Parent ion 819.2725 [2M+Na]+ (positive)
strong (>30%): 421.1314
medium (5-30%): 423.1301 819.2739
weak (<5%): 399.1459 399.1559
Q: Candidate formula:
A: C20H22N4O3S
Q: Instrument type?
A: Bruker timsTOF Pro 2
Q: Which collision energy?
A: 20 eV
Q: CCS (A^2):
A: 270.4
